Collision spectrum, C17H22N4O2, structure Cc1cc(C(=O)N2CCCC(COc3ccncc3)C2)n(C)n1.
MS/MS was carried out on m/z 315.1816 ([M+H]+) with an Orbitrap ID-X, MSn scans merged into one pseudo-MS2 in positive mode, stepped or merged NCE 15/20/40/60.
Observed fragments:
strong (>30%): 123.0552 [C6H7N2O+] 220.1446 [C12H18N3O+]
medium (5-30%): 54.0338 [C3H4N+] 137.0709 [C7H9N2O+]
weak (<5%): 164.0819 [C8H10N3O+] 42.0338 [C2H4N+] 141.0658 124.0756 [C7H10NO+]
